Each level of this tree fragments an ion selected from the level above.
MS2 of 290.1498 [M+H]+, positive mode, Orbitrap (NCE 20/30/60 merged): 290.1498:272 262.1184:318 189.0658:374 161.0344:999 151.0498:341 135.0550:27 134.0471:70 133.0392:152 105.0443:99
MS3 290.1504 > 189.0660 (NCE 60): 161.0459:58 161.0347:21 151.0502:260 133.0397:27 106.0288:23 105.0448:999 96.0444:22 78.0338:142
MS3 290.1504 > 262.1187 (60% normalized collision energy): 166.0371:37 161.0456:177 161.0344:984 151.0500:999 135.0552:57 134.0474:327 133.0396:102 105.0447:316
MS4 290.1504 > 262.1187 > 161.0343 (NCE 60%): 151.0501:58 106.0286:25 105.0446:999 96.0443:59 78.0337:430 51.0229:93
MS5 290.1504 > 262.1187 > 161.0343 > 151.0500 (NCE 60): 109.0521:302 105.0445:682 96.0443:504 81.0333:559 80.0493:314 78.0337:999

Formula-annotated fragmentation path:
C15H20N3O3+ -(C5H11NO)-> C10H9N2O2+
C15H20N3O3+ -(C2H4)-> C13H16N3O3+ -(C5H11NO)-> C8H5N2O2+
- Empirical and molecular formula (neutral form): C15H19N3O3
- Canonical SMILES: CCOc1nc2ccc(C(=O)NCC3CCCO3)cc2[nH]1
